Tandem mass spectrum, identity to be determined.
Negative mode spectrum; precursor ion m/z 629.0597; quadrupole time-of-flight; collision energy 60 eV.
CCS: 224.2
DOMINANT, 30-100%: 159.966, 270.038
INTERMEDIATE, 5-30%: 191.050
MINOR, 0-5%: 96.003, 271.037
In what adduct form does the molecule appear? [2M-H]-
Anyone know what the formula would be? C11H13N3O4S2
State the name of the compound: 3-methyl-5-[methyl(1-methyl-1H-pyrazol-4-yl)sulfamoyl]thiophene-2-carboxylic acid
Annotation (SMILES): O=S(=O)(c1cc(C)c(C(=O)O)s1)N(C)c1cnn(C)c1
